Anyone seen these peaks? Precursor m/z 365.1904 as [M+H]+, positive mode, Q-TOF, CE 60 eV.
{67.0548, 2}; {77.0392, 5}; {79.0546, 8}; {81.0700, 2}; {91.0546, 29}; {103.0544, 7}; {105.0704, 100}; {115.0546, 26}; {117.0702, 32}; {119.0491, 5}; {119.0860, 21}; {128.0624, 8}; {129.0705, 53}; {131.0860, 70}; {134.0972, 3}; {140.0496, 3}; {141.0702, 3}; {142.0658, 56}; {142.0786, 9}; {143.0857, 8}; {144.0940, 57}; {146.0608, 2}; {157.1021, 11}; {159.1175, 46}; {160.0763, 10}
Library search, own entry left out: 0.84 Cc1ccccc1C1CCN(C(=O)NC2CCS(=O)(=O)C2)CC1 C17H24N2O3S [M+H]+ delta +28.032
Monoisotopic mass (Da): 364.1821
Elemental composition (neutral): C19H28N2O3S
Identify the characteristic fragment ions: 91.0546 = benzyl/tropylium
Ring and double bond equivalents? 7
Molecular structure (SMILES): Cc1ccc(C2CC(C)N(C(=O)NCC3CCCCS3(=O)=O)C2)cc1
